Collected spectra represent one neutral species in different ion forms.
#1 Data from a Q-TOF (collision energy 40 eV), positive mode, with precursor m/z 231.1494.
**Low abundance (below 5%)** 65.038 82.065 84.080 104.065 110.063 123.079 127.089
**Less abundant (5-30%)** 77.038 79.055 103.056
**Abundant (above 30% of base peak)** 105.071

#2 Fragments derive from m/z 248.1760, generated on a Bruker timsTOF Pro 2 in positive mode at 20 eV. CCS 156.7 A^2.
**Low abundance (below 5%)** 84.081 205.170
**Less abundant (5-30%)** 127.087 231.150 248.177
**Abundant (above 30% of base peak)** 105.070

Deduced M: 247.1687 from 231.1494 as [M+H-NH3]+, 247.1687 from 248.1760 as [M+H]+.
FORMULA: C14H21N3O
FRAGMENTS: from the [M+H-NH3]+ precursor, 105.071 C8H9+; 103.056 C8H7+; 79.055 C6H7+; 77.038 C6H5+
SMILES: Cc1ccccc1CNC1CCN(C(N)=O)CC1
NAME: 4-{[(2-methylphenyl)methyl]amino}piperidine-1-carboxamide
